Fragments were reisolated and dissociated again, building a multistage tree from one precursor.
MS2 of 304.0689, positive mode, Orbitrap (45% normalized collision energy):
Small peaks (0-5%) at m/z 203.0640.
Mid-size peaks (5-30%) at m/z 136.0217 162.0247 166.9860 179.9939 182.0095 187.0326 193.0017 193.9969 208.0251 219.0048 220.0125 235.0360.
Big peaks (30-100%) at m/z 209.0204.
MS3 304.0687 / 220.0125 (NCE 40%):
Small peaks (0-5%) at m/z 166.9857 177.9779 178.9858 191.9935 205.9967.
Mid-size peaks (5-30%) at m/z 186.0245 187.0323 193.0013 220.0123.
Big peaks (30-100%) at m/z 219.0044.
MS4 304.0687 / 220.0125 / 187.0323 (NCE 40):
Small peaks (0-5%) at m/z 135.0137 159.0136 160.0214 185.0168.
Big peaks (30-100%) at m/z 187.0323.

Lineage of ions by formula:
C13H14N5S2+, minus C3H6N3 gives C10H8N2S2+, minus HS gives C10H7N2S+
How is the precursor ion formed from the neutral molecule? [M+H]+. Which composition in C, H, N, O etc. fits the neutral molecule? C13H13N5S2. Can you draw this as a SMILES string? CSc1cccc2sc(N3CC(n4nccn4)C3)nc12.
